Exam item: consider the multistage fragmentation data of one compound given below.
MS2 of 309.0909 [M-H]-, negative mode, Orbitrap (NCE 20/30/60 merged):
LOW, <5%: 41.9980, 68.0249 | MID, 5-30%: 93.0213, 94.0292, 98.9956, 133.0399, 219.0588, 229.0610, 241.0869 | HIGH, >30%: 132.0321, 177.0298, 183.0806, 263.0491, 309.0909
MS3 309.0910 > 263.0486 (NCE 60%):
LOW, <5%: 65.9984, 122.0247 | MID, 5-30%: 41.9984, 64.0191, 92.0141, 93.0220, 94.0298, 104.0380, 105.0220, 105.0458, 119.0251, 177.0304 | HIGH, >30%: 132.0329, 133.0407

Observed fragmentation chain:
C14H17N2O4S- -(C2H6O)-> C12H11N2O3S-
Proposed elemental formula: C14H18N2O4S
Structure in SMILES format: CCOC(=O)CNC(=O)c1ccnc(OC2CCSC2)c1
